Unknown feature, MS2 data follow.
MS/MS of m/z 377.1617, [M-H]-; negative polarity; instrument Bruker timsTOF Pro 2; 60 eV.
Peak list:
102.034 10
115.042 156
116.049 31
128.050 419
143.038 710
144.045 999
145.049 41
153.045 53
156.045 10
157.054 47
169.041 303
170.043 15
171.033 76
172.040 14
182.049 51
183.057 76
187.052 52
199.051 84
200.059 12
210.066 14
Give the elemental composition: C21H22N4O3
Structure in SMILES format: Cn1cccc1C1CCCN1C(=O)CNC(=O)c1cnc2ccccc2c1O
